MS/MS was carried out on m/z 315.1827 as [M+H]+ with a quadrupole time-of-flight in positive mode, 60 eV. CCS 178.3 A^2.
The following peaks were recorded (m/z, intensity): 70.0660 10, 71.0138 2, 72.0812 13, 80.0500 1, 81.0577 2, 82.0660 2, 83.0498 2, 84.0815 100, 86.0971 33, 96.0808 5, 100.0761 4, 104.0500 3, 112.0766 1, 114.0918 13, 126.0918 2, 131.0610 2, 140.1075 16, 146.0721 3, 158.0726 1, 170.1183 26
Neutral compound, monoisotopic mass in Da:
314.1743
Composition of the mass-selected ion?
C17H23N4O2+
Peak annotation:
170.1183 C9H16NO2+, 86.0971 C5H12N+, 84.0815 C5H10N+
Which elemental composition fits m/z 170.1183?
C9H16NO2+
Determine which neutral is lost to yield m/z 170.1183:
C8H7N3
Which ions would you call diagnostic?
100.0761 = methylene-morpholinium
Candidate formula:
C17H22N4O2
Sum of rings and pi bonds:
9
Detected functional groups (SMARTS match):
tertiary amine, benzene ring, morpholine
Can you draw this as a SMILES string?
CC1CN(Cc2ncnn2-c2ccccc2)CC2(CCOC2)O1
